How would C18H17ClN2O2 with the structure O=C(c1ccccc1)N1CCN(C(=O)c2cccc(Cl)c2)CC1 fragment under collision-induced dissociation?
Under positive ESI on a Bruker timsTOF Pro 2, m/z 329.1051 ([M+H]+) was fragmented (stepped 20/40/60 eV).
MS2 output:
strong (>30%): 77.039 105.034
medium (5-30%): 111.000 138.995 329.106
weak (<5%): 75.023
